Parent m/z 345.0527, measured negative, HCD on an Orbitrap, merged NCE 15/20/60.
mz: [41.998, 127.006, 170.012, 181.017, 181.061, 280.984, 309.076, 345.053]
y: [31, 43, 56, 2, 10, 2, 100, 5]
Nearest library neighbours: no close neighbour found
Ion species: [M+Cl]-
Neutral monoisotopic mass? 310.0833
Formula: C13H15ClN4O3
Assign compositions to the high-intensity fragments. 309.076 C13H14ClN4O3-; 170.012 C6H5ClN3O-; 127.006 C5H4ClN2-
Output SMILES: CC(C)N1C(=O)CC(NC(=O)Nc2cncc(Cl)c2)C1=O
